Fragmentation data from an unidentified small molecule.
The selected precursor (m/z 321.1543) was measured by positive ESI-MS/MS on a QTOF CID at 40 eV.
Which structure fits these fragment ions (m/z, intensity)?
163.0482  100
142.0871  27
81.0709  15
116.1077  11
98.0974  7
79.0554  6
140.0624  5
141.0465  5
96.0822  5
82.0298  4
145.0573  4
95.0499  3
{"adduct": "[M+H]+", "formula": "C13H19F3N4O2", "groups": "alcohol; urea; pyrrolidine; pyrazole; trifluoromethyl", "smiles": "CC1CN(C(=O)NCc2cn(C)nc2C(F)(F)F)CC1CO"}
